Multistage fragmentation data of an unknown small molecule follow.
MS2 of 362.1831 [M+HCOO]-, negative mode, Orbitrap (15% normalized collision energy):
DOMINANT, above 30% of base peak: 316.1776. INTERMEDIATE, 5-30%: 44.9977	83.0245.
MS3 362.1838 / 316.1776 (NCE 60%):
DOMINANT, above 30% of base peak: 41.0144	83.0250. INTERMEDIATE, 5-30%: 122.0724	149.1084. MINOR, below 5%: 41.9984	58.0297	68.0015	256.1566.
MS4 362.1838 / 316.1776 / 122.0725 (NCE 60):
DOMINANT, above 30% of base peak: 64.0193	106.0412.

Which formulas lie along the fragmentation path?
C17H24N5O4-, minus CH2O2 gives C16H22N5O2-, minus C10H14N2O2 gives C6H8N3-
Predicted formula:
C16H23N5O2
Compound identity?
3-cyclohexyl-N-[2-(5-methyl-1,2,4-oxadiazol-3-yl)propan-2-yl]-1H-pyrazole-5-carboxamide
Report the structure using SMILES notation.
Cc1nc(C(C)(C)NC(=O)c2cc(C3CCCCC3)[nH]n2)no1
